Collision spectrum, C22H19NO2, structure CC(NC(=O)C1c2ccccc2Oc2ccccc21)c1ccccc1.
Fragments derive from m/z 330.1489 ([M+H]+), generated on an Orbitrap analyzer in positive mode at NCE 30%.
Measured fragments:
Dominant (over 30%): m/z 105.0694 / 181.0644
Intermediate (5 to 30%): m/z 226.0861
